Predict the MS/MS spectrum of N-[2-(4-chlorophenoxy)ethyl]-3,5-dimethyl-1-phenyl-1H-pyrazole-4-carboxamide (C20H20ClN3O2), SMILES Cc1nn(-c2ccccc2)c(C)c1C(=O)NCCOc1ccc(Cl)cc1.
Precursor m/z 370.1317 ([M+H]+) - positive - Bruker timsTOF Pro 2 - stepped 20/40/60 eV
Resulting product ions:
mass/charge  relative abundance
370.132  1.00
228.114  0.14
214.098  0.11
199.087  0.41
186.115  0.13
185.108  0.16
173.108  0.29
172.098  0.23
171.092  0.14
144.081  0.13
130.066  0.13
CCS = 187.9
